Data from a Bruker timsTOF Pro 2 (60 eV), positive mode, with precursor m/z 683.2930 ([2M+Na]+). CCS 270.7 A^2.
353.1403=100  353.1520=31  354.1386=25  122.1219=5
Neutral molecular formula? C17H22N4OS
Give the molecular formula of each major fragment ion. 353.1403 C17H22N4NaOS+
